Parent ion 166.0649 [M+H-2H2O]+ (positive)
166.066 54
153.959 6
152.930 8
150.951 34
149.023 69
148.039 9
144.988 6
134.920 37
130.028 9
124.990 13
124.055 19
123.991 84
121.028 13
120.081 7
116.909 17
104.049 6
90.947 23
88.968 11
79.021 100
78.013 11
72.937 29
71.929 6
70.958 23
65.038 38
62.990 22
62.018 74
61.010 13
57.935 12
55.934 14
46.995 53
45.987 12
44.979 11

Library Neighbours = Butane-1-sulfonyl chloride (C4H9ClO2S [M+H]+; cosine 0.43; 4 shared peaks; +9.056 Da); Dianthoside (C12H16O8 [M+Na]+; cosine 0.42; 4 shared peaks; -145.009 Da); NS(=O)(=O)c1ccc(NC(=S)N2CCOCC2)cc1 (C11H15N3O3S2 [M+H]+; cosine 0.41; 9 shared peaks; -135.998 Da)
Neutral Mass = 201.0790
Candidate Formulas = C12H11NO2 (-1.1 ppm), C4H13ClFN5O (-2.6 ppm), C7H12ClN5 (+3.1 ppm), C5H11N7S (-4.5 ppm)
Formula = C12H11NO2
Rdbe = 8
Smiles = N#Cc1ccc2c(c1)CCCC2C(=O)O
Name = 6-cyano-1,2,3,4-tetrahydronaphthalene-1-carboxylic acid
Instrument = Orbitrap ID-X
Collision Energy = NCE 20/45/60 merged
